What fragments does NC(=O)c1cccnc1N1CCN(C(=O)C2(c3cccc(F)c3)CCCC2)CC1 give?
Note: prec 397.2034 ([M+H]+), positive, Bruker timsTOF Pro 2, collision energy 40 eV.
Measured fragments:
109.046 = 706, 135.058 = 42, 147.056 = 21, 163.093 = 1000, 172.088 = 29, 190.099 = 161, 207.125 = 22
